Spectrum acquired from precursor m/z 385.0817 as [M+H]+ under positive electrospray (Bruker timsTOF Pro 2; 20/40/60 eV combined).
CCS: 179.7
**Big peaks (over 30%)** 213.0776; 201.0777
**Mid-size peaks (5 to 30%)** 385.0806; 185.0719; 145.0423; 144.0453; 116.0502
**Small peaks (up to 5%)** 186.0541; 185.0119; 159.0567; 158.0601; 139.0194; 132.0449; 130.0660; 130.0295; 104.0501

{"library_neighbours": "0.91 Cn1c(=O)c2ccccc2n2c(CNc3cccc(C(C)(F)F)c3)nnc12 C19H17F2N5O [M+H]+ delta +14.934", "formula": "C17H13ClN6O3", "fragments": "213.0776 C11H9N4O+; 201.0777 C10H9N4O+; 185.0119 C7H6ClN2O2+", "smiles": "Cn1c(=O)c2ccccc2n2c(CNc3ccc(Cl)c([N+](=O)[O-])c3)nnc12"}
